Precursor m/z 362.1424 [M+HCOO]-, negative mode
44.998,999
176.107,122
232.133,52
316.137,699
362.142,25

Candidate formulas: C11H26ClFN3O2P (+2.1 ppm), C18H23NO2S (-2.4 ppm), C11H23N7S2 (-4.5 ppm); 18 CHNOPSFCl formulas within 5 ppm
MolecularFormula: C18H23NO2S
Which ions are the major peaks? 316.137 C18H22NO2S-; 232.133 C14H18NO2-; 176.107 C11H14NO-
Notes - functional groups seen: amide, alcohol, benzene ring, thiophene
What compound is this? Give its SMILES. CC(C)(C)c1ccc(C(=O)NCCC(O)c2cccs2)cc1
Which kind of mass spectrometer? Orbitrap ID-X
CE: NCE 15%
